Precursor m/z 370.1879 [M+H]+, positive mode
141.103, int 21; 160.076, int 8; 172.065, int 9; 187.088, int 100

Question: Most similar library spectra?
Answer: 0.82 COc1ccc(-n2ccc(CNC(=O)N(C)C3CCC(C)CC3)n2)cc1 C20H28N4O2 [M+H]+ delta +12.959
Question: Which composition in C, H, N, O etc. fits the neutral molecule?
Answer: C19H23N5O3
Question: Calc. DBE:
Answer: 11
Question: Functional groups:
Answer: lactam; methoxy; urea; benzene ring; pyrrolidine; pyrazole
Question: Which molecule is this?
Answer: N-{[1-(4-methoxyphenyl)-1H-pyrazol-3-yl]methyl}-8-oxo-2,7-diazaspiro[4.4]nonane-2-carboxamide
Question: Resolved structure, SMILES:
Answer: COc1ccc(-n2ccc(CNC(=O)N3CCC4(CNC(=O)C4)C3)n2)cc1
Question: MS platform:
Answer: Bruker timsTOF Pro 2
Question: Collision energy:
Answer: 40 eV
Question: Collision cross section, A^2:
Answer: 193.3
